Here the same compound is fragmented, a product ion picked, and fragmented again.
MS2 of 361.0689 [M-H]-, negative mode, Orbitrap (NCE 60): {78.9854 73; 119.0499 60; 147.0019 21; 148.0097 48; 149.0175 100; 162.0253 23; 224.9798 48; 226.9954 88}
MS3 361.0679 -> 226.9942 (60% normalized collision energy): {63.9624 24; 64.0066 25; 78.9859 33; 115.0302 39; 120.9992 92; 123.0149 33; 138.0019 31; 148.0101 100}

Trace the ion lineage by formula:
C17H17N2O3S2- -(C9H10O)-> C8H7N2O2S2-
{"formula": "C17H18N2O3S2", "smiles": "COc1ccc(CCNc2nc3c(S(C)(=O)=O)cccc3s2)cc1", "name": "4-methanesulfonyl-N-[2-(4-methoxyphenyl)ethyl]-1,3-benzothiazol-2-amine"}
